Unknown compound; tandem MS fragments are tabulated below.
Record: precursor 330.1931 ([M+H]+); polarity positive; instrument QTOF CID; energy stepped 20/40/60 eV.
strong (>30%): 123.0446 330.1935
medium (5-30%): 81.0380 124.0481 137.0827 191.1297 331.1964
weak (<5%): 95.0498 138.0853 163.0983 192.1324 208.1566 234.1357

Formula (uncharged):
C17H23N5O2
Canonical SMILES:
c1(C(=O)NC2CCN(c3cc(NC)ncn3)CC2)cc(C)oc1C
